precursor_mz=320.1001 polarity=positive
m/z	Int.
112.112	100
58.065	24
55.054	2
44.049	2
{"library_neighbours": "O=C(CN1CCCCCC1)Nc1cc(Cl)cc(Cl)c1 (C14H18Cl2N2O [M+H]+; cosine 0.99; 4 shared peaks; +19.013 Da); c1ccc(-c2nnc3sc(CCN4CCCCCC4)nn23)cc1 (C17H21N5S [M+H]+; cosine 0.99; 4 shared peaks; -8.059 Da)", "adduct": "[M+H]+", "formula": "C14H17N5S2", "fragments": "112.112 C7H14N+, 58.065 C3H8N+", "smiles": "c1csc(-c2nn3c(CN4CCCCCC4)nnc3s2)c1", "instrument": "Orbitrap ID-X", "collision_energy": "NCE 60%"}
